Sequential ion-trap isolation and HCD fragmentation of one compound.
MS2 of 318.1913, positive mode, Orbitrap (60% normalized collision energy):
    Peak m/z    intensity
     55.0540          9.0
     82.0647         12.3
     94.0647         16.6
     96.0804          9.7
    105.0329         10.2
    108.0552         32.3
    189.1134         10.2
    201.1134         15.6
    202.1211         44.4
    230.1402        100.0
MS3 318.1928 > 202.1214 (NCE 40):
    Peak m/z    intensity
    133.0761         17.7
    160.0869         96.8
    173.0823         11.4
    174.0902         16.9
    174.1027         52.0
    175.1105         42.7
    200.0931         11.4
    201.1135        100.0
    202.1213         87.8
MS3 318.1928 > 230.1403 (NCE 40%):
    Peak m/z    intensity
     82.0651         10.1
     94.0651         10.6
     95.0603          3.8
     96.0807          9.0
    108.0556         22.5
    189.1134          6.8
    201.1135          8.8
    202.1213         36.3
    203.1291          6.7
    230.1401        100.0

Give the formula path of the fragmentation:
C16H24N5O2+ -(C5H10NO2)-> C11H14N4+
C16H24N5O2+ -(C4H8O2)-> C12H16N5+
adduct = [M+H]+
formula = C16H23N5O2
smiles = CC(C)OCC(=O)Nc1c(-c2cnn(C)c2)nc2n1CCCC2
